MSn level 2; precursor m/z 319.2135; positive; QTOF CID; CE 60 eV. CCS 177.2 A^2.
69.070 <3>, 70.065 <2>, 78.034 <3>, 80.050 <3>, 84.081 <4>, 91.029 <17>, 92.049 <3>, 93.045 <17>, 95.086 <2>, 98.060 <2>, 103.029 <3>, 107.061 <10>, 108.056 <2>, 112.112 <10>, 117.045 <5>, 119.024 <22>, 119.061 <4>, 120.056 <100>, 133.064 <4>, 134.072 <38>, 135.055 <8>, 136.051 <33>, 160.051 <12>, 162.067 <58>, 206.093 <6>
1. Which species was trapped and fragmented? [M+H]+
2. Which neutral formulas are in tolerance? C17H26N4O2 (+2.0 ppm), C12H27ClN8 (+4.7 ppm), C14H30N4O2S (-8.6 ppm); 13 CHNOPSFCl formulas within 10 ppm
3. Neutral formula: C17H26N4O2
4. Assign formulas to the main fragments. 162.067 C8H8N3O+, 160.051 C8H6N3O+, 136.051 C6H6N3O+, 134.072 C7H8N3+, 120.056 C6H6N3+, 119.024 C6H3N2O+, 93.045 C5H5N2+, 91.029 C5H3N2+
5. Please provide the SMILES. C1CCCCCCN1C(=O)Nc1cccnc1N1CCOCC1
